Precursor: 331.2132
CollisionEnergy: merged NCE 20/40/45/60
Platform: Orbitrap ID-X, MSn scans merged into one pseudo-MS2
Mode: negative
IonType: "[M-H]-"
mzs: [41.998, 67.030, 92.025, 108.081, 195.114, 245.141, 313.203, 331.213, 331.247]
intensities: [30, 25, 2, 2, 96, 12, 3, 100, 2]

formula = C18H28N4O2
smiles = CC1(C)CCC(NC(=O)c2ccnn2C2CCCC2)(C(N)=O)CC1
